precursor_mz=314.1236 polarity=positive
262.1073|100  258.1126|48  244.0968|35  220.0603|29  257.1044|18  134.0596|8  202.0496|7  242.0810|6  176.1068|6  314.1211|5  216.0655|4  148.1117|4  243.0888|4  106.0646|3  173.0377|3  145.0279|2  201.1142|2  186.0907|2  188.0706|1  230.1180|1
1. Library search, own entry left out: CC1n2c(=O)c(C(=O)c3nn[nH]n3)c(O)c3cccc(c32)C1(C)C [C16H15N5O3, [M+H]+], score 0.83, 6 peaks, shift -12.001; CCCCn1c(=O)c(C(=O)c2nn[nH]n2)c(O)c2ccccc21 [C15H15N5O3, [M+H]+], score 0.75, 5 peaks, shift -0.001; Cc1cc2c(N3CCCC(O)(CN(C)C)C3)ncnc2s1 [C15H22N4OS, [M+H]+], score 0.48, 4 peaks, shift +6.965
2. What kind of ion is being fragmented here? [M+H]+
3. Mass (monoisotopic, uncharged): 313.1175
4. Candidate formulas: C10H24ClN5S2 (+0.5 ppm), C12H21F2NO4S (+1.2 ppm), C11H20FNO8 (-3.1 ppm), C15H15N5O3 (-3.7 ppm), C15H20FNO3S (+4.9 ppm); 19 CHNOPSFCl formulas within 5 ppm
5. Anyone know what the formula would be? C15H15N5O3
6. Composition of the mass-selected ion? C15H16N5O3+
7. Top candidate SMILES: CC(C)c1ccc2c(c1)c(O)c(C(=O)c1nn[nH]n1)c(=O)n2C
8. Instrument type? Orbitrap ID-X
9. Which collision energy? NCE 20/30/60 merged
